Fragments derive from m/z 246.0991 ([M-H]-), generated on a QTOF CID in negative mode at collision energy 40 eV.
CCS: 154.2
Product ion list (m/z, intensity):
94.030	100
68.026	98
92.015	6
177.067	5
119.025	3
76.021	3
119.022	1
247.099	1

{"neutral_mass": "247.1069", "precursor_ion": "C11H12N5O2-", "fragments": "94.030 C5H4NO-; 92.015 C5H2NO-; 68.026 C2H2N3-", "formula": "C11H13N5O2", "rdbe": "8", "groups": "amide, pyridine", "smiles": "O=C(NCCCn1cncn1)c1cccnc1O"}
